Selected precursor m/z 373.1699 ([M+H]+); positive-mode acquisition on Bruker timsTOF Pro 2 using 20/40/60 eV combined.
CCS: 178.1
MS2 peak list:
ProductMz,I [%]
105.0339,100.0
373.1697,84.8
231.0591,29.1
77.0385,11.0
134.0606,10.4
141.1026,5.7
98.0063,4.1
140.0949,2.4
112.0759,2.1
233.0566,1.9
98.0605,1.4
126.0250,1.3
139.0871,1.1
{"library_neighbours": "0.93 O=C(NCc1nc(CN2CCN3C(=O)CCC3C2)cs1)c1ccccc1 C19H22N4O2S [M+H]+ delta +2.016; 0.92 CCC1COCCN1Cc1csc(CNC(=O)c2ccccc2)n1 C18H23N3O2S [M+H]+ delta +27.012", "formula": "C19H24N4O2S", "fragments": "231.0591 C12H11N2OS+, 141.1026 C7H13N2O+, 134.0606 C8H8NO+, 105.0339 C7H5O+, 98.0063 C4H4NS+, 77.0385 C6H5+", "diagnostic_ions": "105.0339 = benzoyl; 77.0385 = phenyl", "rdbe": "10", "groups": "amide, tertiary amine, benzene ring, piperazine, morpholine, thiazole", "smiles": "O=C(NCc1nc(CN2CCN3CCOCC3C2)cs1)c1ccccc1"}
